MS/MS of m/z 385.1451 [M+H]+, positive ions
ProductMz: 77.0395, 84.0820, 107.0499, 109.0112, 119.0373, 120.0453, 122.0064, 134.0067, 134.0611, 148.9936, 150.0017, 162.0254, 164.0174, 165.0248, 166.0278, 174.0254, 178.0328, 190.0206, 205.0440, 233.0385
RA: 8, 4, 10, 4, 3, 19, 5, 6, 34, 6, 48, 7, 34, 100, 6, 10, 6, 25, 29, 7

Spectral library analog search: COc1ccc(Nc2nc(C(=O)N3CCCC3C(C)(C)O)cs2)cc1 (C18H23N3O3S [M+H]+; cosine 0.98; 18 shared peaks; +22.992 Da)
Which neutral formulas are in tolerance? C18H20N6O2S (+2.5 ppm), C15H26F2N2O3S2 (+6.6 ppm), C13H25ClN4O7 (-8.7 ppm), C15H22Cl2N8 (+8.8 ppm); 126 CHNOPSFCl formulas within 10 ppm
Deduce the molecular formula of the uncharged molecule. C18H20N6O2S
Interpreted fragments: 205.0440 C10H9N2OS+, 190.0206 C7H4N5S+, 164.0174 C8H6NOS+, 150.0017 C7H4NOS+, 120.0453 C7H6NO+
Contained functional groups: amide, methoxy, aniline nitrogen, benzene ring, piperidine, thiazole
Assigned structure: COc1ccc(Nc2nc(C(=O)N3CCCCC3c3nc[nH]n3)cs2)cc1
Which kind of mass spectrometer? Bruker timsTOF Pro 2
CE: 60 eV
Collision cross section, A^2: 191.0
